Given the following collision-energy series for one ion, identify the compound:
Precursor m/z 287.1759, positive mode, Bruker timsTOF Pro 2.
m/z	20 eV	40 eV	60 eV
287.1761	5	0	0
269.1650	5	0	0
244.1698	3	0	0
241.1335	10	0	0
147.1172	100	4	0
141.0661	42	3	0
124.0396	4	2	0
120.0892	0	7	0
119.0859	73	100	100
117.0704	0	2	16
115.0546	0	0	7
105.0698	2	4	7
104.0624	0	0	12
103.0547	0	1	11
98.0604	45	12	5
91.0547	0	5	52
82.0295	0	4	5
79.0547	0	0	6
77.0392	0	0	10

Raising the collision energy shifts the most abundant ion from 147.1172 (C11H15+) to 119.0859 (C9H11+).
What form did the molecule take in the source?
[M+H]+
Top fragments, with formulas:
241.1335 C15H17N2O+; 147.1172 C11H15+; 141.0661 C6H9N2O2+; 119.0859 C9H11+; 117.0704 C9H9+; 104.0624 C8H8+; 103.0547 C8H7+; 98.0604 C5H8NO+
What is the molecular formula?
C17H22N2O2
Molecule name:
7-[1-(3,5-dimethylphenyl)propan-2-yl]-5,7-diazaspiro[3.4]octane-6,8-dione
Translate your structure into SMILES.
CC(Cc1cc(C)cc(C)c1)N1C(=O)NC2(CCC2)C1=O
